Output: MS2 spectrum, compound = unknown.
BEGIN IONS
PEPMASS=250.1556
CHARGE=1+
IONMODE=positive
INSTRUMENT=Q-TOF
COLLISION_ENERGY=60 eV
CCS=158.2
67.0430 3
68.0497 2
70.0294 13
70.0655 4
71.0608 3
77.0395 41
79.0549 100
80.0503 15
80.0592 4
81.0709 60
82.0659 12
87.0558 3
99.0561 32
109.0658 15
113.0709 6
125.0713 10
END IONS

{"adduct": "[M+H]+", "formula": "C13H19N3O2", "smiles": "C1C(N2CCNC2=O)CN1C(=O)C1C2CCCC21"}
